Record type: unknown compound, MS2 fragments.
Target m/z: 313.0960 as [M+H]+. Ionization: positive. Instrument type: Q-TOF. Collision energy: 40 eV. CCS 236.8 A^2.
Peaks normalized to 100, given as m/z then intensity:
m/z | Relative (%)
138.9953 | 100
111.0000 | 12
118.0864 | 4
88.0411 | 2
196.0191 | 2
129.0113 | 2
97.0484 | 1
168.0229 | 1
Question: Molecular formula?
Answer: C14H17ClN2O4
Question: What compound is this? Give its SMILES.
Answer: CC(C)N(CC(=O)O)C(=O)CNC(=O)c1cccc(Cl)c1
